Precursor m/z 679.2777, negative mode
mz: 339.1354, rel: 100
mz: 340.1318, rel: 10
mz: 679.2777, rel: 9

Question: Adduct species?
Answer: [2M-H]-
Question: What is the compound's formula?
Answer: C19H20N2O4
Question: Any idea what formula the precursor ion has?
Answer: C38H39N4O8-
Question: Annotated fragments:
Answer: 339.1354 C19H19N2O4-
Question: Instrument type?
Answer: Bruker timsTOF Pro 2
Question: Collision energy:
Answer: 20 eV
Question: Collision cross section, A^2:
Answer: 252.1
